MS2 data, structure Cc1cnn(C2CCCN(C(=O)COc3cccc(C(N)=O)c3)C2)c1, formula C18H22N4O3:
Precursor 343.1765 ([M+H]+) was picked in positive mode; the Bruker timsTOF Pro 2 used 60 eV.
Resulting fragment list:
strong (>30%): 77.0394 79.0552 84.0817 96.0814
medium (5-30%): 82.0658 95.0608 105.0342 122.0607
